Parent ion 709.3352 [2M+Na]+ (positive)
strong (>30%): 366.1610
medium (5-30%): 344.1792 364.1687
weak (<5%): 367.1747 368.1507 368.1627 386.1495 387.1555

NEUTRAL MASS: 343.1718
FORMULA: C19H25N3OS
FRAGMENTS: 366.1610 C19H25N3NaOS+
NAME: 2-{[2-(4-methyl-1,3-thiazol-2-yl)propan-2-yl]amino}-N-(1-phenylcyclobutyl)acetamide
SMILES: Cc1csc(C(C)(C)NCC(=O)NC2(c3ccccc3)CCC2)n1
INSTRUMENT: Bruker timsTOF Pro 2
COLLISION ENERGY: 20/40/60 eV combined
CCS: 252.7
